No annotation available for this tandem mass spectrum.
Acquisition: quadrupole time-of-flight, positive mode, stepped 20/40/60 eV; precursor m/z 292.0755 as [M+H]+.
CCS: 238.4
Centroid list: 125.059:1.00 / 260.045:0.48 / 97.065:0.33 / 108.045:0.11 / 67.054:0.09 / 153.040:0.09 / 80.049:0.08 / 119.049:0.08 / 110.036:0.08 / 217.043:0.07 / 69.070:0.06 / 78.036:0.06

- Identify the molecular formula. C13H13N3O3S
- Annotated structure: COCc1ccc(CNc2nnc(-c3cccs3)o2)o1
